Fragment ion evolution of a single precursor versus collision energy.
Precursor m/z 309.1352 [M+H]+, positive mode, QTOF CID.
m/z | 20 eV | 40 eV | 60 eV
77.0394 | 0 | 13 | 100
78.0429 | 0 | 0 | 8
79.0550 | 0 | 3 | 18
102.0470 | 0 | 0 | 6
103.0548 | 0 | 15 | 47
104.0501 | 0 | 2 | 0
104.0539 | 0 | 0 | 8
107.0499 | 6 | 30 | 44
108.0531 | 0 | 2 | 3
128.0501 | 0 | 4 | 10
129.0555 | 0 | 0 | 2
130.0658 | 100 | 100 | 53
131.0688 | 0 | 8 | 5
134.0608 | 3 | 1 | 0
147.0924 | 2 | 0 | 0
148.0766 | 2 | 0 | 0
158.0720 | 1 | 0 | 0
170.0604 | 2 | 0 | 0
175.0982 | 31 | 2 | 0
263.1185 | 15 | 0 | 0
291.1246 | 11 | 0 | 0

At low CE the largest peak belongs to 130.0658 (C9H8N+); by high CE, 77.0394 (C6H5+) is largest.
FRAGMENTS: 291.1246 C17H15N4O+; 175.0982 C9H11N4+; 130.0658 C9H8N+; 107.0499 C7H7O+; 103.0548 C8H7+; 79.0550 C6H7+; 77.0394 C6H5+
FORMULA: C17H16N4O2
SMILES: c1cccc(-n2cc(CNC(=O)Cc3ccccc3O)nn2)c1
